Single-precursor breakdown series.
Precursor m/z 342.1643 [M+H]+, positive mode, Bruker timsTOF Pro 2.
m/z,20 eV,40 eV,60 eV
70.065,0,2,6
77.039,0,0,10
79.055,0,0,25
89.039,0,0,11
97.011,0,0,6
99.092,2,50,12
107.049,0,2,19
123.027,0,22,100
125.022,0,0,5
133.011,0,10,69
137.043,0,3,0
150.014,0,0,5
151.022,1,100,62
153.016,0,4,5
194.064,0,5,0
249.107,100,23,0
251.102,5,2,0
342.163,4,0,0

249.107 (C13H17N2OS+) is most intense at low collision energy but is overtaken by 123.027 (C7H7S+) at high collision energy.
FRAGMENTS	249.107 C13H17N2OS+; 151.022 C8H7OS+; 133.011 C8H5S+; 123.027 C7H7S+; 107.049 C7H7O+; 99.092 C5H11N2+; 89.039 C7H5+; 79.055 C6H7+
FORMULA	C19H23N3OS
SMILES	C1(c2ccsc2)CC1C(=O)N1CCN(CCc2ccncc2)CC1
